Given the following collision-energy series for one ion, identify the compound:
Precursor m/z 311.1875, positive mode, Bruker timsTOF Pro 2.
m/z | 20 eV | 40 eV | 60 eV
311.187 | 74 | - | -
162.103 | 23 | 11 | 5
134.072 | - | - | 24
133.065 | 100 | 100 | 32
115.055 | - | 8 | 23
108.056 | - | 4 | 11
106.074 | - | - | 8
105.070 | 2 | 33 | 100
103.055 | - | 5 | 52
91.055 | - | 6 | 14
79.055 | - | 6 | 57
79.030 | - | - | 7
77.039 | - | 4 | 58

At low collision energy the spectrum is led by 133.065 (C9H9O+); at high energy, 105.070 (C8H9+) takes over.
adduct	[M+H]+
formula	C18H22N4O
smiles	CCc1ccccc1C(=O)NC1CCCN(c2ncccn2)C1
